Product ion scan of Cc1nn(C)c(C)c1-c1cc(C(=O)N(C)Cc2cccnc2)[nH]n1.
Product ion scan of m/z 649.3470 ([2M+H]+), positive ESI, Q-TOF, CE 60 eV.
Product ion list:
above 30% of base peak: 203.093, 325.178
5-30%: 92.050, 123.093, 268.156, 294.137
below 5%: 120.046, 130.064, 147.093, 147.100, 187.098, 216.125
Collision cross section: 251.3
